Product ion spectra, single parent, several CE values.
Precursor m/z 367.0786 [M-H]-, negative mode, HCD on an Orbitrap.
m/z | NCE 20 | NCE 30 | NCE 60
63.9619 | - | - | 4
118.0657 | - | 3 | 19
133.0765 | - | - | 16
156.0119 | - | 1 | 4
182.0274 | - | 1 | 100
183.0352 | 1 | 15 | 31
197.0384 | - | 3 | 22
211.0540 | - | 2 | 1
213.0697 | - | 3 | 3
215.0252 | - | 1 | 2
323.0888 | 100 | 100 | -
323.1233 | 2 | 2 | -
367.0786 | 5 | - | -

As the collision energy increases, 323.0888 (C15H19N2O2S2-) gives way to 182.0274 (C8H8NO2S-) as the dominant ion.
Peak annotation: 323.0888 C15H19N2O2S2-; 197.0384 C8H9N2O2S-; 183.0352 C8H9NO2S-; 182.0274 C8H8NO2S-
Provide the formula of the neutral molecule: C16H20N2O4S2
Molecular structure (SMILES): Cc1sc(C(=O)O)cc1CN(C)C(C)c1ccc(S(N)(=O)=O)cc1
